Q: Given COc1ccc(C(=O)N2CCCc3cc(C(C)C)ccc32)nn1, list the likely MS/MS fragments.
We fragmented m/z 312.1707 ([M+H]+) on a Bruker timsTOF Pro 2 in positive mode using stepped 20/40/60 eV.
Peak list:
S [>30%]: 160.1131, 312.1715. M [5-30%]: 81.0461, 109.0396, 132.0819, 137.0356, 175.1366, 202.1239, 270.1247. W [<5%]: 160.0769, 174.1288, 269.1170.
